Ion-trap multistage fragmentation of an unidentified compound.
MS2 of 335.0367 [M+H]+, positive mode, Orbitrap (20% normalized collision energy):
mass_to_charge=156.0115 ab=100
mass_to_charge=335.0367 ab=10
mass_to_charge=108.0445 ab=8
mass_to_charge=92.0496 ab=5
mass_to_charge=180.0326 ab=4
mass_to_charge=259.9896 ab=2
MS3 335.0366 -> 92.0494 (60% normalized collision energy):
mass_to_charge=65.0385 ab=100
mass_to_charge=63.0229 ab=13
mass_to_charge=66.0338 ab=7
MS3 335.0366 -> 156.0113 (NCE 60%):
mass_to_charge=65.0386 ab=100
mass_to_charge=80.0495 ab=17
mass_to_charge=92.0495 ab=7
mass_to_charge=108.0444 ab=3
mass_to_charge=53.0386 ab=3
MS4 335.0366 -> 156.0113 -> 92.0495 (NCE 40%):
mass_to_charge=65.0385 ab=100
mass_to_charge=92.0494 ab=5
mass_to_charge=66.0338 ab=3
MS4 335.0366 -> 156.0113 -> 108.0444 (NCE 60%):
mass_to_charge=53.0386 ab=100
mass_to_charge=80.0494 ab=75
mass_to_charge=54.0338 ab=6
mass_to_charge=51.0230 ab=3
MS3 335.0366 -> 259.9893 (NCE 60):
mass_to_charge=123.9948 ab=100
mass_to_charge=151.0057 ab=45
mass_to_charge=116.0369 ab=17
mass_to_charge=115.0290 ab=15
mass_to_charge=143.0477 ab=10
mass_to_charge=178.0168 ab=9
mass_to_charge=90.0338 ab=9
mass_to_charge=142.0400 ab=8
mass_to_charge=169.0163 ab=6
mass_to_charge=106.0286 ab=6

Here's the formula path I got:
C14H12ClN4O2S+ -(C8H6ClN3O2S)-> C6H6N+
C14H12ClN4O2S+ -(C8H6ClN3)-> C6H6NO2S+ -(O2S)-> C6H6N+
C14H12ClN4O2S+ -(C8H6ClN3)-> C6H6NO2S+ -(OS)-> C6H6NO+
FORMULA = C14H11ClN4O2S
NAME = Chlorsulfaquinoxaline
SMILES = Nc1ccc(S(=O)(=O)Nc2cnc3c(Cl)cccc3n2)cc1
